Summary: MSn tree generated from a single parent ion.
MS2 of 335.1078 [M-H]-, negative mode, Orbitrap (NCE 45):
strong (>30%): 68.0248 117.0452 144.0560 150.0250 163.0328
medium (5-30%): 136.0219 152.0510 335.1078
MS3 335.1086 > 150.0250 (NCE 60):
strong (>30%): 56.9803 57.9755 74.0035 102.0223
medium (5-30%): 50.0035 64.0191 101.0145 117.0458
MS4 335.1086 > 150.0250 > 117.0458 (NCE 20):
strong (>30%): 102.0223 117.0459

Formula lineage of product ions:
C17H15N6S- -(C10H9N4)-> C7H6N2S- -(HS)-> C7H5N2-
FORMULA	C17H16N6S
SMILES	CCc1cc2c(NCc3ccc(-n4cncn4)cc3)ncnc2s1
